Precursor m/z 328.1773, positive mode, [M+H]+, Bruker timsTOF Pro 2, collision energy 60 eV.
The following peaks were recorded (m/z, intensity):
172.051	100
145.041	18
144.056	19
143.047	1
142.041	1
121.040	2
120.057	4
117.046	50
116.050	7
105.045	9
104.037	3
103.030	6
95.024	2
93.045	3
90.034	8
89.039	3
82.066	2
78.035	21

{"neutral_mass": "327.1695", "precursor_ion": "C17H22N5O2+", "fragments": "172.051 C9H6N3O+; 145.041 C8H5N2O+; 144.056 C8H6N3+; 90.034 C6H4N+; 78.035 C5H4N+", "formula": "C17H21N5O2", "rdbe": "10", "smiles": "CNC(=O)CC1CCN(C(=O)c2cnn(-c3cccnc3)c2)CC1"}
